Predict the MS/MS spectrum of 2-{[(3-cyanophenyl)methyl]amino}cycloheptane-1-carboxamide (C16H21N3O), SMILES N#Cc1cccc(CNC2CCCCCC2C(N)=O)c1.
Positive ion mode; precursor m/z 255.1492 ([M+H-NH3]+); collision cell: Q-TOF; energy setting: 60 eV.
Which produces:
63.0235 44
89.0389 973
90.0324 134
116.0492 999
CCS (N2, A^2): 165.1
